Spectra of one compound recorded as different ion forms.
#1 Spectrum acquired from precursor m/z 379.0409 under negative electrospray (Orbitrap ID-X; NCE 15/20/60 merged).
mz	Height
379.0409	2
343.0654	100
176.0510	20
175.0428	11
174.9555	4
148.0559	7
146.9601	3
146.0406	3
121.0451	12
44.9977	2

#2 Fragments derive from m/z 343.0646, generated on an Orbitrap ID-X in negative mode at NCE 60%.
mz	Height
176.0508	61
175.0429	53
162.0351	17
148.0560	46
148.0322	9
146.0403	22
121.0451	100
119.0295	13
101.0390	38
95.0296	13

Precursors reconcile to 344.0715 from 379.0409 as [M+Cl]-, 344.0719 from 343.0646 as [M-H]-.
1. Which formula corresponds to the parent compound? C18H14ClFN2O2
2. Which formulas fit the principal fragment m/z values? from the [M+Cl]- precursor, 343.0654 C18H13ClFN2O2-; 148.0559 C9H7FN-; 146.0406 C9H5FN-
3. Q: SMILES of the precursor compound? c1cc(F)ccc1-c1cc(CC(=O)Nc2cccc(Cl)c2C)no1
